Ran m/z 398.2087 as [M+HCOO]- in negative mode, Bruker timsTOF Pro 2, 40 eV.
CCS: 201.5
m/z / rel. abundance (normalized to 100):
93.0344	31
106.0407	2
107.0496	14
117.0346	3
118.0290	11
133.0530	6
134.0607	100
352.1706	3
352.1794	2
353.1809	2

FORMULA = C21H27N3O2
RDBE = 10
SMILES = CC(C)N(C)Cc1ccccc1CNC(=O)NC1COc2ccccc21
